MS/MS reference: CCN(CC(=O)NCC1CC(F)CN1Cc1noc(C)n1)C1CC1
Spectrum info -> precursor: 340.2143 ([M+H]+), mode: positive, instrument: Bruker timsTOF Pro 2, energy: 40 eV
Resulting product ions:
strong (>30%): 98.097 116.087
medium (5-30%): 198.104 126.092 96.081 156.094 100.112 114.072 94.065
weak (<5%): 70.065 129.082 157.078 102.072 80.049 171.129 255.127 184.088 151.124
CCS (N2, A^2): 177.4
